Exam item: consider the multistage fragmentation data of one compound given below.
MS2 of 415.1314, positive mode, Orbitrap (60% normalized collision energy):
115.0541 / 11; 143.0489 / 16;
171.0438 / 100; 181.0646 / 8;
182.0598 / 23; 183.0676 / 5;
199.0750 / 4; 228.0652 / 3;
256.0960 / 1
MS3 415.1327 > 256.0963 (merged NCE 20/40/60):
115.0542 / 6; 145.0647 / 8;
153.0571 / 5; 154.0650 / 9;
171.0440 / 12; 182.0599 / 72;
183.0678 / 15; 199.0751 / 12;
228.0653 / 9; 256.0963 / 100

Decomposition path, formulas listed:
C21H23N2O5S+ -(C6H9NO2S)-> C15H14NO3+
ADDUCT	[M+H]+
FORMULA	C21H22N2O5S
SMILES	OC(=O)C1N2C(=O)C(NC(=O)c3c(OCC)ccc4ccccc34)C2SC1(C)C
NAME	nafcillin
